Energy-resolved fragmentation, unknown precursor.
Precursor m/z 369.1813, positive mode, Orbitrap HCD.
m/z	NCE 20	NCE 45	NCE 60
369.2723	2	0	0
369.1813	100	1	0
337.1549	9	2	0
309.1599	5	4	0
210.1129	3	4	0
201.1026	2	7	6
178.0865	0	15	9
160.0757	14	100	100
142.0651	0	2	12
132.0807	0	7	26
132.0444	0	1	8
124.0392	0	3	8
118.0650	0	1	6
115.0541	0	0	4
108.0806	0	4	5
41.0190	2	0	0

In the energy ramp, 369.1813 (C21H25N2O4+) starts as the base peak and 160.0757 (C10H10NO+) ends as it.
Q: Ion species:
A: [M+H]+
Q: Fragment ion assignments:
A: 178.0865 C10H12NO2+; 160.0757 C10H10NO+; 142.0651 C10H8N+; 132.0807 C9H10N+
Q: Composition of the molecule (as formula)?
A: C21H24N2O4
Q: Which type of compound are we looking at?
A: Organoheterocyclic compounds / Indolizidines
Q: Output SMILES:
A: COC(=O)C1=COC(C)C2CN3CCC4(C(=O)Nc5ccccc54)C3CC12
Q: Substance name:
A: Mitraphylline
Q: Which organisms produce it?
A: Uncaria tomentosa, Mitragyna speciosa, Mitragyna parvifolia, Uncaria macrophylla, among others
